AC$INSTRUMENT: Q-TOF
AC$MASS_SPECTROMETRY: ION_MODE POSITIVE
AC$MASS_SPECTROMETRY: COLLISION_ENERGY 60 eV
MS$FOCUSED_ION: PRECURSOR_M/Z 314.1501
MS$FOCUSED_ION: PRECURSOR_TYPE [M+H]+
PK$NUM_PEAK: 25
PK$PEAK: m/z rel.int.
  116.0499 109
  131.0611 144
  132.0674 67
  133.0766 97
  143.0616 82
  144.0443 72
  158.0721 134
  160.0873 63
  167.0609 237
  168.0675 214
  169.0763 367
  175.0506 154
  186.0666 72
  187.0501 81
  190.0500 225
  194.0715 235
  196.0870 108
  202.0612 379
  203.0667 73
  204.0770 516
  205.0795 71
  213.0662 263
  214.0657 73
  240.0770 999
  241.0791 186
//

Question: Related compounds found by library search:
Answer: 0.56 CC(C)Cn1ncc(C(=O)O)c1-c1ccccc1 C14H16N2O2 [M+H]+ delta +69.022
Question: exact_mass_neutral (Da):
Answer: 313.1426
Question: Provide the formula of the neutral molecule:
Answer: C17H19N3O3
Question: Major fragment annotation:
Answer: 240.0770 C13H10N3O2+, 204.0770 C10H10N3O2+, 202.0612 C10H8N3O2+
Question: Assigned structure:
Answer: CCOC(=O)c1ccc(-n2ccnc2)c(NC(=O)C2CCC2)c1
Question: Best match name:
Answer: ethyl 3-cyclobutaneamido-4-(1H-imidazol-1-yl)benzoate
